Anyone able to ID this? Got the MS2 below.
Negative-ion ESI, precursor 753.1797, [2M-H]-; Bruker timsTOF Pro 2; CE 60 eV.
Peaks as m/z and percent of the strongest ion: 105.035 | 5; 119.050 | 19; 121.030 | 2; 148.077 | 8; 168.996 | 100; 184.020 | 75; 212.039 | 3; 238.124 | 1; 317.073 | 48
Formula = C18H19NO6S
Rdbe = 10
Smiles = COc1ccc(CC(=O)O)cc1S(=O)(=O)N1CCOc2cc(C)ccc21
